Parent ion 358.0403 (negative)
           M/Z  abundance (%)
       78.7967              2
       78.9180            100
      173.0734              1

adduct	[M+HCOO]-
formula	C12H16BrN3O2
precursor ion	C13H17BrN3O4-
groups	amide, alcohol, pyridine, piperidine, aryl bromide
name	2-[1-(5-bromopyridin-3-yl)-3-hydroxypiperidin-3-yl]acetamide
smiles	NC(=O)CC1(O)CCCN(c2cncc(Br)c2)C1
instrument	Bruker timsTOF Pro 2
collision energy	60 eV
ccs	171.8
